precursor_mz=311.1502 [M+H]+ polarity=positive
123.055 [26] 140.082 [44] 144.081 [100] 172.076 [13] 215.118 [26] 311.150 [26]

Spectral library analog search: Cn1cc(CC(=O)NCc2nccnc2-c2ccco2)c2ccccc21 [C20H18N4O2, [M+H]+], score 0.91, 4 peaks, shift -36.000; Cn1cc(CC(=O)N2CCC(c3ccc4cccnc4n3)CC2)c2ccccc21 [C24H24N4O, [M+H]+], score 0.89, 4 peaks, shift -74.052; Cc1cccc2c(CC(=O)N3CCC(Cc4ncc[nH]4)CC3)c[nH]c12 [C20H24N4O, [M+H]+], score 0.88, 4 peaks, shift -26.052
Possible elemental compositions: C17H18N4O2 (-0.2 ppm), C9H20ClFN8O (-1.1 ppm), C14H22ClF3N2 (+1.8 ppm), C14H27FO2S2 (-2.3 ppm), C12H19ClN8 (+2.6 ppm); 18 CHNOPSFCl formulas within 5 ppm
Formula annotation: C17H18N4O2
Major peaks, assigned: 215.118 C13H15N2O+, 172.076 C11H10NO+, 144.081 C10H10N+, 140.082 C6H10N3O+, 123.055 C6H7N2O+
Which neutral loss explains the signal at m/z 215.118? C4H4N2O
What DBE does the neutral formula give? 11
Identify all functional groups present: amide, benzene ring, indole
Report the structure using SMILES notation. Cn1cc(CC(=O)NCCn2ncccc2=O)c2ccccc21
Which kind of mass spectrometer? Orbitrap ID-X
CE: NCE 20%
